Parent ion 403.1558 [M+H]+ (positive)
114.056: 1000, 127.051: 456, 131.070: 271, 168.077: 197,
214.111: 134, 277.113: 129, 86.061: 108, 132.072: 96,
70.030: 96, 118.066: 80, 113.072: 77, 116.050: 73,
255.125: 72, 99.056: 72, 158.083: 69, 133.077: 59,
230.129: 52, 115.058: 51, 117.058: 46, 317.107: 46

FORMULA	C18H22N6O3S
FRAGMENTS	317.107 C15H17N4O2S+, 277.113 C13H17N4OS+, 127.051 C5H7N2O2+, 114.056 C5H8NO2+, 99.056 C4H7N2O+, 86.061 C4H8NO+, 70.030 C3H4NO+
GROUPS	amide, imide, urea, thioether, benzene ring, morpholine
NAME	1-(2-{[4-(2-methylphenyl)-5-(morpholin-4-yl)-4H-1,2,4-triazol-3-yl]sulfanyl}acetyl)imidazolidin-2-one
SMILES	Cc1ccccc1-n1c(SCC(=O)N2CCNC2=O)nnc1N1CCOCC1
INSTRUMENT	Bruker timsTOF Pro 2
COLLISION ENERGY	60 eV
CCS	194.8
